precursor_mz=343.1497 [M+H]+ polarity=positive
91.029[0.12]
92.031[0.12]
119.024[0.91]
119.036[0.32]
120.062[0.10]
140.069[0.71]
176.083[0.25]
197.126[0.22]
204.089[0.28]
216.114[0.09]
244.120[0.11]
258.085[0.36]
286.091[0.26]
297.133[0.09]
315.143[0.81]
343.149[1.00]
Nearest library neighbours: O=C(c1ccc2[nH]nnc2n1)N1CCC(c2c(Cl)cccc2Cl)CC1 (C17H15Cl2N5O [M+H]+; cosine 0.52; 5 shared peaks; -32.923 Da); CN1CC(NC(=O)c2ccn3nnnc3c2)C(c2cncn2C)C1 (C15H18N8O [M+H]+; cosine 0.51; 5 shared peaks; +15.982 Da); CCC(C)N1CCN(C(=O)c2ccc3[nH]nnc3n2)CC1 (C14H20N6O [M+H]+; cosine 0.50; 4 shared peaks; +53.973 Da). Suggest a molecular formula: C14H17F3N6O. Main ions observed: 286.091 C11H11F3N5O+; 204.089 C9H10N5O+; 140.069 C5H9F3N+. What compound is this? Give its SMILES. FC(F)(F)CN1C(C)CN(C(=O)c2ccc3[nH]nnc3n2)CC1C. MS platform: Bruker timsTOF Pro 2. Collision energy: stepped 20/40/60 eV. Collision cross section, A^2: 170.1.
